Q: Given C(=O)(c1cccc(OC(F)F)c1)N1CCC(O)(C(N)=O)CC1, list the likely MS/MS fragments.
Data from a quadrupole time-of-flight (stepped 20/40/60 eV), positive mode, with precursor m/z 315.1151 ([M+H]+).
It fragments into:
95.030 : 28, 98.060 : 5 <C5H8NO+>, 110.061 : 6, 127.087 : 7 <C6H11N2O+>, 143.031 : 21 <C7H5F2O+>, 171.026 : 100 <C8H5F2O2+>,
270.094 : 6 <C13H14F2NO3+>, 315.115 : 35 <C14H17F2N2O4+>
